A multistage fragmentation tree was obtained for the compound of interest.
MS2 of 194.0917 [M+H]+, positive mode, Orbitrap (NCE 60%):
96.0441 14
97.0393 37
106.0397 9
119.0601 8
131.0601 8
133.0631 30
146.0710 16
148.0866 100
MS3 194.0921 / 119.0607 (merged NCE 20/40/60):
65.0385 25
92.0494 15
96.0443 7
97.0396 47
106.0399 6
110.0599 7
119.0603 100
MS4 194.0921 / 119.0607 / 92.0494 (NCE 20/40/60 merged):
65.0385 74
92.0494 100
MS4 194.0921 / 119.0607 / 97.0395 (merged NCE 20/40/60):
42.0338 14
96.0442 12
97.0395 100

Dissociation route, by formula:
C9H12N3O2+, minus C2H5NO2 gives C7H7N2+, minus CHN gives C6H6N+
Formula: C9H11N3O2
Class: Organic acids and derivatives / Carboxylic acids and derivatives
Smiles: O=C(O)C1CCCN1c1ncccn1
